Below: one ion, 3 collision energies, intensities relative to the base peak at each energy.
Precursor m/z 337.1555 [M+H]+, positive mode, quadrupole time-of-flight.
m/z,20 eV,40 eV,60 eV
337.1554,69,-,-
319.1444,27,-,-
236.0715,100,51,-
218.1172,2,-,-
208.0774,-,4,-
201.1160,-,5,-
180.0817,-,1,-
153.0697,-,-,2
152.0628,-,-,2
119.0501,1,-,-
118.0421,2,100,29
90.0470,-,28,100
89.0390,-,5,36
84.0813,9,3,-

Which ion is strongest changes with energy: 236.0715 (C15H10NO2+) at the low end, 90.0470 (C7H6+) at the high end.
Question: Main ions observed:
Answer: 319.1444 C20H19N2O2+, 236.0715 C15H10NO2+, 118.0421 C8H6O+, 90.0470 C7H6+, 89.0390 C7H5+
Question: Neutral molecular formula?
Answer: C20H20N2O3
Question: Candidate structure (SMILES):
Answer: N#Cc1cccc(OCc2cccc(C(=O)N3CCCC(O)C3)c2)c1
